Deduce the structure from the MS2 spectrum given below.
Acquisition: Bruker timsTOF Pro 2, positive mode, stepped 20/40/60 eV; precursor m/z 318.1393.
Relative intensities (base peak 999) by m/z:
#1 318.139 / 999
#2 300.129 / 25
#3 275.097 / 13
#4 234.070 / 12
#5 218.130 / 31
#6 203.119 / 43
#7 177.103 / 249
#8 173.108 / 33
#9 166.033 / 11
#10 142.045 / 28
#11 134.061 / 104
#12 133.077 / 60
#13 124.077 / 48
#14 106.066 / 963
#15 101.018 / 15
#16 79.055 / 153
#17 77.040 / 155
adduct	[M+H]+
fragments	177.103 C10H13N2O+, 106.066 C7H8N+, 77.040 C6H5+
formula	C15H19N5OS
groups	amide, aniline nitrogen, pyridine, piperazine
smiles	C1CN(c2nc(C)ns2)CCN1C(=O)c1cc(CC)ccn1
